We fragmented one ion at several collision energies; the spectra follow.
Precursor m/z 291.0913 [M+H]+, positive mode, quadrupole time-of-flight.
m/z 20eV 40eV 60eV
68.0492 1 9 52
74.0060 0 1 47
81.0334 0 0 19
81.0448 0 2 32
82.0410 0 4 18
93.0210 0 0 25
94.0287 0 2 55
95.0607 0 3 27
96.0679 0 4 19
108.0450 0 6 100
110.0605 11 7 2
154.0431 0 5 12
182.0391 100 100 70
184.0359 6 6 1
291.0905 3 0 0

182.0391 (C7H8N3OS+) is most intense at low collision energy but is overtaken by 108.0450 (C6H6NO+) at high collision energy.
1. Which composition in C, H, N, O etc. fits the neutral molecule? C13H14N4O2S
2. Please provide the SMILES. Cc1noc(C)c1CSc1nnc(-c2ccco2)n1C
3. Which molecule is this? 3-{[(3,5-dimethyl-1,2-oxazol-4-yl)methyl]sulfanyl}-5-(furan-2-yl)-4-methyl-4H-1,2,4-triazole
